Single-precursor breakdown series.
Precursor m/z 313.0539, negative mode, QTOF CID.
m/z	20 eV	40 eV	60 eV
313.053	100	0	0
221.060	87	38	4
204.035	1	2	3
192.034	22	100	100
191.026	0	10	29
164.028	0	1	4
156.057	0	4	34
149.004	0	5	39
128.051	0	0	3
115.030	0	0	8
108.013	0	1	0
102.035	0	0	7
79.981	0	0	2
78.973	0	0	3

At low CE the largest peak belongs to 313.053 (C12H14ClN4O2S-); by high CE, 192.034 (C9H7ClN3-) is largest.
Give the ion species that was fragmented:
[M-H]-
Major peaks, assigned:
221.060 C10H10ClN4-, 192.034 C9H7ClN3-, 156.057 C9H6N3-
Molecular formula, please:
C12H15ClN4O2S
SMILES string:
Clc1ccc(-c2n[nH]c(CCNS(=O)(=O)CC)n2)cc1
